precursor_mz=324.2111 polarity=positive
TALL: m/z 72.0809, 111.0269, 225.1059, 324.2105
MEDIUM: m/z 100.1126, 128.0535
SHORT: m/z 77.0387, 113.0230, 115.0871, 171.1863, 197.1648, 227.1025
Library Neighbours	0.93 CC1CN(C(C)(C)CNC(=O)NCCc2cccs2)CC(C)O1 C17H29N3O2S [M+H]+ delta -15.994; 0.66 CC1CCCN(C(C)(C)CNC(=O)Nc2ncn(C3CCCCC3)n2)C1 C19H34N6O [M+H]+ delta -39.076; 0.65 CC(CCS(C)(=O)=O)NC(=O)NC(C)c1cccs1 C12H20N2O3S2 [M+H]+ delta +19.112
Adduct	[M+H]+
Neutral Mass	323.2031
Formula	C17H29N3OS
Fragments	225.1059 C11H17N2OS+, 111.0269 C6H7S+, 72.0809 C4H10N+
Smiles	CC1CCCN(C(C)(C)CNC(=O)NCCc2cccs2)C1
Name	1-[2-methyl-2-(3-methylpiperidin-1-yl)propyl]-3-[2-(thiophen-2-yl)ethyl]urea
Instrument	Bruker timsTOF Pro 2
Collision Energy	20/40/60 eV combined
Ccs	177.1
